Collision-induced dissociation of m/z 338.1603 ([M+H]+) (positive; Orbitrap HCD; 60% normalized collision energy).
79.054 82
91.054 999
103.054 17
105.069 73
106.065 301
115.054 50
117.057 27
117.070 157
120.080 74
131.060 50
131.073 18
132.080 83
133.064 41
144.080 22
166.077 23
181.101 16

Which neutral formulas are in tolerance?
C18H19N5O2 (-2.5 ppm), C15H28FNO2S2 (-4.5 ppm), C16H18F3N5 (+4.7 ppm); 19 CHNOPSFCl formulas within 5 ppm
What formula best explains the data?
C18H19N5O2
Deduce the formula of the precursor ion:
C18H20N5O2+
What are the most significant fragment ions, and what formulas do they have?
117.070 C9H9+, 106.065 C7H8N+, 91.054 C7H7+
Signature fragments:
91.054 = benzyl/tropylium
Output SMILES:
O=C(NC(CO)Cc1ccccc1)C(c1ccccc1)n1cnnn1
